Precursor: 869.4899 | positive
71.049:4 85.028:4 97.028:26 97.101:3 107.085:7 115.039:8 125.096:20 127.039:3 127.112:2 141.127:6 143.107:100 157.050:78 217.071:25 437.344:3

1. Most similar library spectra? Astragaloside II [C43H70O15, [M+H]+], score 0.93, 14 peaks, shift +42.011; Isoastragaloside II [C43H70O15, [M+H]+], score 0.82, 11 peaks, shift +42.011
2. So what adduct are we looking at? [M+H]+
3. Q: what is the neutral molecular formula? C45H72O16
4. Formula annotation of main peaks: 217.071 C9H13O6+, 157.050 C7H9O4+, 143.107 C8H15O2+, 141.127 C9H17O+, 125.096 C8H13O+, 115.039 C5H7O3+, 107.085 C8H11+, 97.028 C5H5O2+
5. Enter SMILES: CC(=O)OC1C(O)COC(OC2CCC34CC35CCC3(C)C(C6(C)CCC(C(C)(C)O)O6)C(O)CC3(C)C5CC(OC3OC(CO)C(O)C(O)C3O)C4C2(C)C)C1OC(C)=O
6. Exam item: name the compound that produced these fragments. Astragaloside I
7. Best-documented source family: Fabaceae
8. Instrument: Orbitrap ID-X
9. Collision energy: 20% (normalized)
